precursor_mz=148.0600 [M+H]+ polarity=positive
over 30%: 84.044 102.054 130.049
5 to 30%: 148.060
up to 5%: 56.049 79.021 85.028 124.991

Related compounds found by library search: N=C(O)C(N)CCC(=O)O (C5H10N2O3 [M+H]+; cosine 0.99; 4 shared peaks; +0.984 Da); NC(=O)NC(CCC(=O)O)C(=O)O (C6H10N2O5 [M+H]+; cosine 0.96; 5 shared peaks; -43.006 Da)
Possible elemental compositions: C5H9NO4 (-3.0 ppm)
Determine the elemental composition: C5H9NO4
Proposed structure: NC(CCC(=O)O)C(=O)O
Compound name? D-glutamic acid
Documented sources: Caenorhabditis elegans, Pisum sativum, Escherichia coli and others
MS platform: Orbitrap ID-X
Collision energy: NCE 15%
